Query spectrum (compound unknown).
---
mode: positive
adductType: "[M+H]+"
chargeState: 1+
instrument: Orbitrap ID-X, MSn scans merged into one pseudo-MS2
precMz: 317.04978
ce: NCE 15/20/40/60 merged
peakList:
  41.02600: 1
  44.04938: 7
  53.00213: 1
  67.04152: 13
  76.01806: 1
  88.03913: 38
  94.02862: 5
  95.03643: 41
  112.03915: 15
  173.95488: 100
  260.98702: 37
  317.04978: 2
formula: C12H17BrN2O3
smiles: CC(C)(C)OC(=O)NCCOc1cncc(Br)c1
